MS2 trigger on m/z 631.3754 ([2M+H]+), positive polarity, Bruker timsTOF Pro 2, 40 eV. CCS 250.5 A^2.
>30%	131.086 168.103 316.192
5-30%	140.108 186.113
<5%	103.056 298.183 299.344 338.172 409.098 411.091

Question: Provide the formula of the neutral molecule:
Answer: C19H25NO3
Question: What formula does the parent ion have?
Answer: C38H51N2O6+
Question: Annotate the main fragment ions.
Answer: 316.192 C19H26NO3+, 186.113 C9H16NO3+, 168.103 C9H14NO2+, 140.108 C8H14NO+, 131.086 C10H11+
Question: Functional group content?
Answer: carboxylic acid, amide, benzene ring
Question: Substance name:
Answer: 4-{[(6-methyl-2,3-dihydro-1H-inden-1-yl)carbamoyl]methyl}cyclohexane-1-carboxylic acid
Question: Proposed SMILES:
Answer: Cc1ccc2c(c1)C(NC(=O)CC1CCC(C(=O)O)CC1)CC2
